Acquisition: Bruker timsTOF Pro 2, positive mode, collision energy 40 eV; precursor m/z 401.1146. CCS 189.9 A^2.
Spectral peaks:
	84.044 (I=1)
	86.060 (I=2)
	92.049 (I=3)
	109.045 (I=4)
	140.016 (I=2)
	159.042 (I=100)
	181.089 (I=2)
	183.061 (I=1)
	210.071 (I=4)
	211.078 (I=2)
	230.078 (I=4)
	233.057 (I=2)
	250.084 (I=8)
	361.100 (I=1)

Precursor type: [M+H]+
Based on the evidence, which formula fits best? C18H19F3N2O3S
Putative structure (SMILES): O=S(=O)(c1cccc(NCc2ccccc2C(F)(F)F)c1)N1CCOCC1
